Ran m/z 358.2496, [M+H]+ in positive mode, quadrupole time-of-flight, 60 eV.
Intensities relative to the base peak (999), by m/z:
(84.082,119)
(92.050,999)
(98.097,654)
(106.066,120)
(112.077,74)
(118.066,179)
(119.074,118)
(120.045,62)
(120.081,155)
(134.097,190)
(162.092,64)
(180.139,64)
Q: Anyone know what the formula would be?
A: C21H31N3O2
Q: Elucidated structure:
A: CC(C)C(C(=O)N1CCC(CN2CCCCC2=O)CC1)c1cccnc1
